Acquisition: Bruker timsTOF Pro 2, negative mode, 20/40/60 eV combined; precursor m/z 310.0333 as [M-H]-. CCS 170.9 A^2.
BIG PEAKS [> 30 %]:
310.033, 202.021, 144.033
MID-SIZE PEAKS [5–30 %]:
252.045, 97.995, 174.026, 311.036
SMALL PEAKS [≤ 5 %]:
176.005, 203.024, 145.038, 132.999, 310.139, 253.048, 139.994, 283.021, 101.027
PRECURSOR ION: C12H12N3O3S2-
FORMULA: C12H13N3O3S2
RDBE: 8
SMILES: CN(C)S(=O)(=O)c1ccc(C(=O)Nc2nccs2)cc1
NAME: 4-(dimethylsulfamoyl)-N-(1,3-thiazol-2-yl)benzamide
